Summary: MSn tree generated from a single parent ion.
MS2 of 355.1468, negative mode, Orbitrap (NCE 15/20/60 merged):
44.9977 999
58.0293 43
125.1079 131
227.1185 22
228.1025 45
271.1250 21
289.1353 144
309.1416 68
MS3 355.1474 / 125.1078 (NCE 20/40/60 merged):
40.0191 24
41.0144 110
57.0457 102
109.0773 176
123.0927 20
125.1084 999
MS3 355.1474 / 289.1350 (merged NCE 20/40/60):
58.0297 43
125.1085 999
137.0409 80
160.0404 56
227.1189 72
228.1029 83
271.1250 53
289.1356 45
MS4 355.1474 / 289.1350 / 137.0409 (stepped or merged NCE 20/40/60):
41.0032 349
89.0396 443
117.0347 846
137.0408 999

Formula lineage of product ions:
C17H21F2N2O4-, minus C10H8F2O4 gives C7H13N2-
C17H21F2N2O4-, minus CH3FO2 gives C16H18FN2O2-
1. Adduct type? [M+HCOO]-
2. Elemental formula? C16H20F2N2O2
3. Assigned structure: CC(=O)NC(CC(=O)NC1CCCC1)c1c(F)cccc1F
